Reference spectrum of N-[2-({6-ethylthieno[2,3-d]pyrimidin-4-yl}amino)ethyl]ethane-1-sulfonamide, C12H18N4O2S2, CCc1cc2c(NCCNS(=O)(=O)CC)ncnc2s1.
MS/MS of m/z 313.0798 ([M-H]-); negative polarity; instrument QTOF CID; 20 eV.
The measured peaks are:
(79.982, 43) [H2NO2S-]
(108.013, 488) [C2H6NO2S-]
(178.045, 338) [C8H8N3S-]
(221.087, 454) [C10H13N4S-]
(313.080, 999) [C12H17N4O2S2-]
